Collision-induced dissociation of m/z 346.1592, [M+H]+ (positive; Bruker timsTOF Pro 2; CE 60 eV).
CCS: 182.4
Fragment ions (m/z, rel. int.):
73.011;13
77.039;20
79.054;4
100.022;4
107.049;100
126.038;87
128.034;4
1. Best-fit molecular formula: C18H23N3O2S
2. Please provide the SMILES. Cc1csc(C(C)NC(=O)N(Cc2ccc(O)cc2)CC2CC2)n1
3. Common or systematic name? 1-(cyclopropylmethyl)-1-[(4-hydroxyphenyl)methyl]-3-[1-(4-methyl-1,3-thiazol-2-yl)ethyl]urea
